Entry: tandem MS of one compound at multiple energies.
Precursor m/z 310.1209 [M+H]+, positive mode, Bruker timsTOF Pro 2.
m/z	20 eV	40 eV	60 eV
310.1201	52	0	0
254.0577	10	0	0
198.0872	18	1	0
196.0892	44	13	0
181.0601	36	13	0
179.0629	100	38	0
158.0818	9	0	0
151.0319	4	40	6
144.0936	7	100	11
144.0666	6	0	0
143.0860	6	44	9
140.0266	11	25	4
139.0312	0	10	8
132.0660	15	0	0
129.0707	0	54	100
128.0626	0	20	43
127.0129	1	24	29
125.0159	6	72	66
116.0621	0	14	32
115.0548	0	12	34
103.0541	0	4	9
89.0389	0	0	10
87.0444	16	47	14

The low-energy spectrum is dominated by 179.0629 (C11H12Cl+), the high-energy spectrum by 129.0707 (C10H9+).
Best-fit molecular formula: C16H20ClNO3. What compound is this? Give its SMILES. CC1CC1C(NC(=O)C1COCCO1)c1ccc(Cl)cc1. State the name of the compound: N-[(4-chlorophenyl)(2-methylcyclopropyl)methyl]-1,4-dioxane-2-carboxamide.
